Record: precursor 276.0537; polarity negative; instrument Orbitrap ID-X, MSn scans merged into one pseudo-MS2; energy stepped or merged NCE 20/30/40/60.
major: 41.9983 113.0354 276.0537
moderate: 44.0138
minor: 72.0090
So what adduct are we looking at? [M-H]-. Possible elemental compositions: C13H12ClN3O2 (-3.0 ppm), C10H12FNO7 (+4.3 ppm), C7H17Cl2N3O4 (+4.9 ppm); 19 CHNOPSFCl formulas within 5 ppm. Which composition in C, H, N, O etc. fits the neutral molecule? C13H12ClN3O2. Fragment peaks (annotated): 113.0354 C4H5N2O2-; 44.0138 CH2NO-; 41.9983 CNO-. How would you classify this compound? Organoheterocyclic compounds > Azolidines > Imidazolidines. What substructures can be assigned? imide, urea, benzene ring, indole, aryl chloride. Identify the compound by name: Necrostatin 2. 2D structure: Clc1cccc2c(CC3NC(=O)N(C)C3=O)c[nH]c12.
